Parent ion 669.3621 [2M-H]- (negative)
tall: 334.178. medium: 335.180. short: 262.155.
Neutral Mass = 335.1845
Formula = C17H25N3O4
Precursor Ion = C34H49N6O8-
Smiles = C1COCCC1N(CCC(=O)O)C(=O)c1ccn(C2CCCC2)n1
Name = 3-[1-(1-cyclopentyl-1H-pyrazol-3-yl)-N-(oxan-4-yl)formamido]propanoic acid
Instrument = Bruker timsTOF Pro 2
Collision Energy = 20 eV
Ccs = 260.8
